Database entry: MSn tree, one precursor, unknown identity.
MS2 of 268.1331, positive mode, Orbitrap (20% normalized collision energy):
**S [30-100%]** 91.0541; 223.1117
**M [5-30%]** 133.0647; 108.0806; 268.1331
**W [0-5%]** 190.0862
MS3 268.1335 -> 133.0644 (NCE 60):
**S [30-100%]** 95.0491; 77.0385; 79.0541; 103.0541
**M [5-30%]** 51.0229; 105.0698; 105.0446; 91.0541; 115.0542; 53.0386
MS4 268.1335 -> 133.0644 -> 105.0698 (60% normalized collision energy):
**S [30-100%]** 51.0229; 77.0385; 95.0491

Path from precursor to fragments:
C17H18NO2+ -(C8H9NO)-> C9H9O+ -(CO)-> C8H9+
ADDUCT: [M+H]+
FORMULA: C17H17NO2
SMILES: O=C(NCc1ccccc1)C1CCOc2ccccc21
